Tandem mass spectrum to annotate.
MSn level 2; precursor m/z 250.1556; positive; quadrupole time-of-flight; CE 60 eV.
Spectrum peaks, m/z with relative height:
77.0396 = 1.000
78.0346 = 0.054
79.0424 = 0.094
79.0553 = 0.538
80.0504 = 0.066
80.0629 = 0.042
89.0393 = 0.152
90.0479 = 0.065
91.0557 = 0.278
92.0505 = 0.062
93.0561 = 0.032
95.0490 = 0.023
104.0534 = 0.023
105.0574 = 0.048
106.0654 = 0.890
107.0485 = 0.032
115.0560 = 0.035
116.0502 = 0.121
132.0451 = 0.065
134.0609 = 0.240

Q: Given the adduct [M+H]+, what is the neutral mass? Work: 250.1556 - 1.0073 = 249.1483 Da.
Entry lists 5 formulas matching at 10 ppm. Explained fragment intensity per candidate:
C10H20FN3O3 -2.2 ppm, 52%
C13H19N3O2 +2.4 ppm, 99%
C11H24NO3P -4.2 ppm, 4%
C8H20ClN7 +5.8 ppm, 9%
The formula C13H19N3O2 best accounts for the observed fragments, at +2.4 ppm and RDBE 6.
Main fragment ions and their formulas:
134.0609 C8H8NO+, loss of C5H12N2O
116.0502 C8H6N+, loss of C5H14N2O2
106.0654 C7H8N+, loss of C6H12N2O2
91.0557 C7H7+, loss of C6H13N3O2; benzyl/tropylium
89.0393 C7H5+, loss of C6H15N3O2
79.0553 C6H7+, loss of C7H13N3O2
77.0396 C6H5+, loss of C7H15N3O2; phenyl
The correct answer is 3-({methyl[(propan-2-yl)carbamoyl]amino}methyl)benzamide, C13H19N3O2, SMILES N(C)(Cc1cccc(C(N)=O)c1)C(=O)NC(C)C.
